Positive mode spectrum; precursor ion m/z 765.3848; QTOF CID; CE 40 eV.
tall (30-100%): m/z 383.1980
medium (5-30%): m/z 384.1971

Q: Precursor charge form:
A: [2M+H]+
Q: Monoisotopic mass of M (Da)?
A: 382.1893
Q: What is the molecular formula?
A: C22H26N2O4
Q: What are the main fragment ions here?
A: 383.1980 C22H27N2O4+
